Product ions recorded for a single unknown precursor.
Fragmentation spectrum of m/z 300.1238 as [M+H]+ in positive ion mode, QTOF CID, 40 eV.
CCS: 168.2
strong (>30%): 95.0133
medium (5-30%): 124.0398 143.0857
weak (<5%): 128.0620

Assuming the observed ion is [M+H]+, M is 300.1238 - 1.0073 = 299.1165 Da.
Entry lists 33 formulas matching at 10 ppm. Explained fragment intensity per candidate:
C14H18FNO5 -1.3 ppm, 100%
C17H17NO4 +2.6 ppm, 100%
C12H18ClN5O2 +5.4 ppm, 100%
C15H14FN5O -5.7 ppm, 100%
Tie-break: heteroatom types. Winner C17H17NO4 (+2.6 ppm, RDBE 10); runner-up C14H18FNO5 needs more element kinds.
Fragment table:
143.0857 C11H11+, loss of C6H7NO4
128.0620 C10H8+, loss of C7H10NO4
124.0398 C6H6NO2+, loss of C11H12O2
95.0133 C5H3O2+, loss of C12H15NO2
Structural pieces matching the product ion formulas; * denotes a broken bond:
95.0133 *C(=O)c1ccco1
Structure: O=C(c1ccco1)N1CCC(C(=O)O)(c2ccccc2)CC1 (C17H17NO4).
